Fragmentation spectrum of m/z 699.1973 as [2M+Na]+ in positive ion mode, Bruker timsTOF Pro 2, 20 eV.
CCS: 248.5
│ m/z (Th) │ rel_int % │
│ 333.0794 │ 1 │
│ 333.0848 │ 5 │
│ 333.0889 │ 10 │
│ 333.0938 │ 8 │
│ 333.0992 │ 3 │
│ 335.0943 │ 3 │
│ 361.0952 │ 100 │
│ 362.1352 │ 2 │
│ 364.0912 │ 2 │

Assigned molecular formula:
C14H18N4O4S
Deduced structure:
C#CCCC1(CCNC(=O)c2c(C)oc(C)c2S(N)(=O)=O)N=N1
